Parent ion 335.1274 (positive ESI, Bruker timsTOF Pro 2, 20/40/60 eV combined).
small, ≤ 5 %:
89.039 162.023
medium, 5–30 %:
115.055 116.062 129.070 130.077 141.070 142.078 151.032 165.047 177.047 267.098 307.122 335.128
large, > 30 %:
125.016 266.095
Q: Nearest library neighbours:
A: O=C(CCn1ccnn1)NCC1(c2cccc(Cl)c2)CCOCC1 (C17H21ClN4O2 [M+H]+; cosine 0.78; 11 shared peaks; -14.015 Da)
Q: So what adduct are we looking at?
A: [M+H]+
Q: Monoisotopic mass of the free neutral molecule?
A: 334.1197
Q: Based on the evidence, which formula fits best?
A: C16H19ClN4O2
Q: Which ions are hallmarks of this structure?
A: 125.016 = chlorobenzyl
Q: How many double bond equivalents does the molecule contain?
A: 9
Q: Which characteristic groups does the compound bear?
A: amide; alcohol; benzene ring; pyrrolidine; aryl chloride
Q: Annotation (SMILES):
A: n1(CCC(=O)N2CC(CO)C(c3ccc(Cl)cc3)C2)ccnn1
